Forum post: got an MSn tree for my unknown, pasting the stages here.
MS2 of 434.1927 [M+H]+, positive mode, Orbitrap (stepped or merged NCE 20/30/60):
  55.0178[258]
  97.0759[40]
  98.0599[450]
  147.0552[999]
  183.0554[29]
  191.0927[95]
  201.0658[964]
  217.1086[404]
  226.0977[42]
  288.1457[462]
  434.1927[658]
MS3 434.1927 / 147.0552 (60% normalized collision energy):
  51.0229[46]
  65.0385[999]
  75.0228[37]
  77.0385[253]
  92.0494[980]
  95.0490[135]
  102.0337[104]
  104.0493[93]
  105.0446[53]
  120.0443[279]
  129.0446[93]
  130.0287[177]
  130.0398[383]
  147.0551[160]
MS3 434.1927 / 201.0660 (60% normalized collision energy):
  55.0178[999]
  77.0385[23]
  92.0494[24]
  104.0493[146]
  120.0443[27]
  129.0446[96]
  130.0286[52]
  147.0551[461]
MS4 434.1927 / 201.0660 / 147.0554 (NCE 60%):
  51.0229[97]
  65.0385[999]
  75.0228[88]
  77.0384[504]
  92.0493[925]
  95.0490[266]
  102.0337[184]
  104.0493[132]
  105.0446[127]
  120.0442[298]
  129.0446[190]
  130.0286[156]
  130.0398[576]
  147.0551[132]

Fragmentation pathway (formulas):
C22H24N7O3+, minus C14H17N5O2 gives C8H7N2O+
C22H24N7O3+, minus C11H15N5O gives C11H9N2O2+, minus C3H2O gives C8H7N2O+
Question: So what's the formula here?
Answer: C22H23N7O3
Question: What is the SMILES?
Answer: Cc1cc(C)n(-c2ccc(=O)n(CCNC(=O)CCn3cnc4ccccc4c3=O)n2)n1
